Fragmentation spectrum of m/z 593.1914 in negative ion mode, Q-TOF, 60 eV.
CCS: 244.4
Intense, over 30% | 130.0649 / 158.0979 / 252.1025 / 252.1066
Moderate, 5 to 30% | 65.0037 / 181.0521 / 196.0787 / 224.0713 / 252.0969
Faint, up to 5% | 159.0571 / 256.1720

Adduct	[2M-H]-
Formula	C17H15NO4
Smiles	O=C(O)c1coc(C(=O)N2CC3(CCC3)c3ccccc32)c1
